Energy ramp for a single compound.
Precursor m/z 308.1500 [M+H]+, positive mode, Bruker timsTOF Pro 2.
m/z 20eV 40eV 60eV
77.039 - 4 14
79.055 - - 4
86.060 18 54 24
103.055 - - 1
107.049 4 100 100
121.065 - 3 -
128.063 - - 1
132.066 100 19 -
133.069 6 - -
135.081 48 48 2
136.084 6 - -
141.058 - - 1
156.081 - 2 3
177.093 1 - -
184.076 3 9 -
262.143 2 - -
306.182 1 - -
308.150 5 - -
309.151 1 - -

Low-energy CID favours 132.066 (C5H10NO3+), whereas high-energy CID favours 107.049 (C7H7O+).
fragments: 135.081 C9H11O+, 132.066 C5H10NO3+, 107.049 C7H7O+, 86.060 C4H8NO+, 77.039 C6H5+
formula: C16H21NO5
smiles: CCOc1ccc(CCC(=O)N2CCOCC2C(=O)O)cc1
